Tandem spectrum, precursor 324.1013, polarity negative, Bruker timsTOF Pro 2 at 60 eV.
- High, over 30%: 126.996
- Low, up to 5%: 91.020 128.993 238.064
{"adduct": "[M-H]-", "neutral_mass": "325.1081", "formula": "C16H20ClNO4", "smiles": "CC(C)Oc1ccc(Cl)cc1C(=O)N1CCCC(C(=O)O)C1", "name": "1-[5-chloro-2-(propan-2-yloxy)benzoyl]piperidine-3-carboxylic acid"}
